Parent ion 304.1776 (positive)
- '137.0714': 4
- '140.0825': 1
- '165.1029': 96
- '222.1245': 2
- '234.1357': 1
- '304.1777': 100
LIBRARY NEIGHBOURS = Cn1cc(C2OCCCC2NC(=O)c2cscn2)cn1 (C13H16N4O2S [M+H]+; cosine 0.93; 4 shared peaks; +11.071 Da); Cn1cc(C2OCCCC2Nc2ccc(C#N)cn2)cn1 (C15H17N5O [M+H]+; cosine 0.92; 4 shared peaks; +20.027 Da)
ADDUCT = [M+H]+
FORMULA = C15H21N5O2
FRAGMENTS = 165.1029 C9H13N2O+, 137.0714 C7H9N2O+
GROUPS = imidazole; pyrimidine
NAME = 6-ethoxy-N-[(2S,3S)-2-(1-methyl-1H-imidazol-2-yl)oxan-3-yl]pyrimidin-4-amine
SMILES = CCOc1cc(NC2CCCOC2c2nccn2C)ncn1
INSTRUMENT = Bruker timsTOF Pro 2
COLLISION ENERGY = 20 eV
CCS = 172.7
